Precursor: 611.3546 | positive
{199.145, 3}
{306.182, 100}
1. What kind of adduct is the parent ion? [2M+H]+
2. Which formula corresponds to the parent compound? C16H23N3O3
3. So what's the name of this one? (2R,5S)-5-[1-(2-methyl-1H-pyrrole-3-carbonyl)piperidin-4-yl]oxolane-2-carboxamide
4. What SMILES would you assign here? Cc1[nH]ccc1C(=O)N1CCC(C2CCC(C(N)=O)O2)CC1
5. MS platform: Bruker timsTOF Pro 2
6. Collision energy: 20 eV
7. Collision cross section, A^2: 237.2
